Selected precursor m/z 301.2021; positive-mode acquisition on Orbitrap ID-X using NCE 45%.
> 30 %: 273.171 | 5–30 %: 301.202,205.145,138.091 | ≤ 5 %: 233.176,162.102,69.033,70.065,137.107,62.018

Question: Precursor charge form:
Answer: [M+H]+
Question: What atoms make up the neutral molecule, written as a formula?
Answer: C17H24N4O
Question: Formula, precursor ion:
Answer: C17H25N4O+
Question: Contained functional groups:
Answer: amide; piperazine; pyrimidine
Question: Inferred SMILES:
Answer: Cc1nc(C2CCC2)cc(N2CCN(C(=O)C3CC3)CC2)n1
